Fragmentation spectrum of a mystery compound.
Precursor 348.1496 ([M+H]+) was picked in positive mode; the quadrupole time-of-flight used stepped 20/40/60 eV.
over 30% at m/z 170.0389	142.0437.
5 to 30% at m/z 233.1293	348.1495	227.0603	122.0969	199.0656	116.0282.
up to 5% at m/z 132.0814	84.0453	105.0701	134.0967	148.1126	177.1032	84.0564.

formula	C16H21N5O2S
smiles	CC(Sc1nncn1C)C(=O)NCC(=O)Nc1c(C)cccc1C
name	N-{[(2,6-dimethylphenyl)carbamoyl]methyl}-2-[(4-methyl-4H-1,2,4-triazol-3-yl)sulfanyl]propanamide
